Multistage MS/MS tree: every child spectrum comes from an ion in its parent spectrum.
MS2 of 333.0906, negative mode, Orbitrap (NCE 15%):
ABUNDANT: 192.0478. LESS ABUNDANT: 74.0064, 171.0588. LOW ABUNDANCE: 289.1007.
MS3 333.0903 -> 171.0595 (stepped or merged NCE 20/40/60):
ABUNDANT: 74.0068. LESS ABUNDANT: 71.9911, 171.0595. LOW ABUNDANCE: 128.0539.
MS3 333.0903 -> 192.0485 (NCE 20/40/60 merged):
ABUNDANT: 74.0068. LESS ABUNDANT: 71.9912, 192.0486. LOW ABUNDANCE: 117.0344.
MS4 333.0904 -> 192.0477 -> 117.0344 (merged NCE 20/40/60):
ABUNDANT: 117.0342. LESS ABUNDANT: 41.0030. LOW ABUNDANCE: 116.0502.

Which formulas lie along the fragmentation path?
C16H17N2O4S- -(C9H6O3)-> C7H11N2OS-
C16H17N2O4S- -(C6H7NO3)-> C10H10NOS- -(C2H5NS)-> C8H5O-
adduct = [M-H]-
formula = C16H18N2O4S
smiles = CC1(C)SC2C(NC(=O)Cc3ccccc3)C(=O)N2C1C(=O)O
name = penicillin g
reported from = Penicillium chrysogenum, Penicillium rubrum
